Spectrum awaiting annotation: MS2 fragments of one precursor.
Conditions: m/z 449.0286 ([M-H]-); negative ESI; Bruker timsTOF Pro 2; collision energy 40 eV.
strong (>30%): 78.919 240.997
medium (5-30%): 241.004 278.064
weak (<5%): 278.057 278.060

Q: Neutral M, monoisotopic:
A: 450.0361
Q: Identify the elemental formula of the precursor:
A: C18H18BrN4O3S-
Q: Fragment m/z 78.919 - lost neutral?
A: C18H18N4O3S
Q: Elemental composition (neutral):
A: C18H19BrN4O3S
Q: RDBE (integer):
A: 11
Q: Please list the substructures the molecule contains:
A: amide, lactam, benzene ring, thiazole, aryl bromide
Q: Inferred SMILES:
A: c1(N2CCCC2=O)nc(CC(=O)N(C)CC(=O)Nc2ccccc2Br)cs1
